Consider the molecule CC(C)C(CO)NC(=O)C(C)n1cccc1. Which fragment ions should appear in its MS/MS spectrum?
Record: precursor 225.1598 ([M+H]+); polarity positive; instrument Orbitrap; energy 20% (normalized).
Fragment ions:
# High [over 30%]
94.0649 [C6H8N+]	225.1599 [C12H21N2O2+]
# Mid [5 to 30%]
86.0961 [C5H12N+]	207.1493 [C12H19N2O+]	104.1067 [C5H14NO+]	139.0865 [C7H11N2O+]
# Low [up to 5%]
151.0864 [C8H11N2O+]	140.0705 [C7H10NO2+]	69.0696 [C5H9+]
